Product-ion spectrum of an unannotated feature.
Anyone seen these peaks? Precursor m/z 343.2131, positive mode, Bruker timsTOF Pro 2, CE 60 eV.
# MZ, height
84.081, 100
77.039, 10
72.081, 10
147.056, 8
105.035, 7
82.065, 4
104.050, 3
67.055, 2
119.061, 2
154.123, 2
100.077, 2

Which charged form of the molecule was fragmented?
[M+H]+
Uncharged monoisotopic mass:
342.2056
Precursor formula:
C19H27N4O2+
Which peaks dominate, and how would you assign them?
147.056 C8H7N2O+, 84.081 C5H10N+, 82.065 C5H8N+, 77.039 C6H5+, 72.081 C4H10N+
Assign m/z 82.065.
C5H8N+
Proposed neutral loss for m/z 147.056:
C11H20N2O
Do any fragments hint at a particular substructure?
84.081 = tetrahydropyridinium (piperidine type), 77.039 = phenyl
Composition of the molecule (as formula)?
C19H26N4O2
What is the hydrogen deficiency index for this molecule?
9
Groups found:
amide, secondary amine, benzene ring, piperidine
Please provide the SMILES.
CC(C)C(=O)N1CCC(NC(C)c2nnc(-c3ccccc3)o2)CC1
